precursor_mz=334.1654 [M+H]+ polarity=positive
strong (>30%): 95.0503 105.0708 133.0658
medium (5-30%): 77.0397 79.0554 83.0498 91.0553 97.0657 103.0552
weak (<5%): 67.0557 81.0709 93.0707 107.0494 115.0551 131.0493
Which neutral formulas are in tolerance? C19H27NS2 (-1.1 ppm), C18H23NO5 (+1.5 ppm), C14H24F5NS (+9.5 ppm); 37 CHNOPSFCl formulas within 10 ppm
What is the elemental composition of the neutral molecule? C18H23NO5
Which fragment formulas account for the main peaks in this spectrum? 133.0658 C9H9O+, 105.0708 C8H9+, 103.0552 C8H7+, 95.0503 C6H7O+, 91.0553 C7H7+, 83.0498 C5H7O+, 79.0554 C6H7+, 77.0397 C6H5+
Informative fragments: 91.0553 = benzyl/tropylium, 77.0397 = phenyl
What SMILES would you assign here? N(CC(C(=O)O)C1CCOCC1)C(=O)C1COc2ccccc2C1
Which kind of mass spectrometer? Bruker timsTOF Pro 2
Collision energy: 60 eV
Collision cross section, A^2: 173.9
